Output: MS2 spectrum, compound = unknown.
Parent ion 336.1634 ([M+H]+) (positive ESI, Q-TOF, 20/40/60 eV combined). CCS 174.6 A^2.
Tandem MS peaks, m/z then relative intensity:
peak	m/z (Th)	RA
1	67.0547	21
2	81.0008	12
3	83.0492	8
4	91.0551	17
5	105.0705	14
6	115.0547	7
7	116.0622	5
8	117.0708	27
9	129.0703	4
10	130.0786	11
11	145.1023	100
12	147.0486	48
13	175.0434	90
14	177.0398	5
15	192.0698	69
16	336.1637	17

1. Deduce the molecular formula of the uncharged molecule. C18H25NO3S
2. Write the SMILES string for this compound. CC1(NC(=O)CC2(CS(C)(=O)=O)CC2)CCc2ccccc2C1
